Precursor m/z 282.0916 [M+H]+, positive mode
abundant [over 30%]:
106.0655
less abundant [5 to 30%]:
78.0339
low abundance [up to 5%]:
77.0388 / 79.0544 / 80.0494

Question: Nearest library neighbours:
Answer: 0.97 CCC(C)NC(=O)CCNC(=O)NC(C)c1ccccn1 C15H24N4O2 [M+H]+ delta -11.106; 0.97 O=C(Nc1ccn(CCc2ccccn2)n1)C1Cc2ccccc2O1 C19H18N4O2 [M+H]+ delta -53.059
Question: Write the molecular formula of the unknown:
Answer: C12H15N3O3S
Question: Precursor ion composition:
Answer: C12H16N3O3S+
Question: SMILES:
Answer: Cc1noc(C)c1S(=O)(=O)NC(C)c1ccccn1
Question: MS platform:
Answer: Bruker timsTOF Pro 2
Question: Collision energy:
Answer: 40 eV
Question: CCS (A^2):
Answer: 159.5
